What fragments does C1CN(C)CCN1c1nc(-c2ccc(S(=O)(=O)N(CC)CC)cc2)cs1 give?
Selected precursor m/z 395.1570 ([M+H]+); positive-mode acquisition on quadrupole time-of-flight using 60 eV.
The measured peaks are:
84.081 7 C5H10N+
102.047 4
134.019 8
135.026 4
174.039 2
175.045 7
176.042 3
188.040 4 C10H8N2S+
189.048 4 C10H9N2S+
201.048 14 C11H9N2S+
202.057 100 C11H10N2S+
204.054 5
216.072 2 C12H12N2S+
228.072 11 C13H12N2S+
259.114 11
